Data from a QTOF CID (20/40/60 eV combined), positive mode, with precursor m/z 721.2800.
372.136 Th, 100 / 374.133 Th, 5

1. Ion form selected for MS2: [2M+Na]+
2. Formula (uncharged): C17H23N3O3S
3. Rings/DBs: 8
